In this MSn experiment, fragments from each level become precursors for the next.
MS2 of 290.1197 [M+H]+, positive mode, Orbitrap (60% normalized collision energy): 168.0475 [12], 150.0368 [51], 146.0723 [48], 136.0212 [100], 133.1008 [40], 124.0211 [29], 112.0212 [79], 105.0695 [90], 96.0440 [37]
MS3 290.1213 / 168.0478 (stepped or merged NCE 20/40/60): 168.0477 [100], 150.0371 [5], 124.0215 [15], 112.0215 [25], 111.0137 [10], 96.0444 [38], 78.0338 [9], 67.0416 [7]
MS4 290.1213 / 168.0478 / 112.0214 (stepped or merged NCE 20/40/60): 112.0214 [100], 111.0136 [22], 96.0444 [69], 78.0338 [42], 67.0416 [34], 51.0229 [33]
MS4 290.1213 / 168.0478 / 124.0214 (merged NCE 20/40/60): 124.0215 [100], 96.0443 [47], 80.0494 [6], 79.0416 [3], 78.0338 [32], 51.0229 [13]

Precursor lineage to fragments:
C16H20NO2S+, minus C8H10O gives C8H10NOS+, minus C3H4O gives C5H6NS+
C16H20NO2S+, minus C8H10O gives C8H10NOS+, minus C2H4O gives C6H6NS+
{"formula": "C16H19NO2S", "smiles": "Cc1cccc(C)c1OCC(O)CSc1ccccn1"}
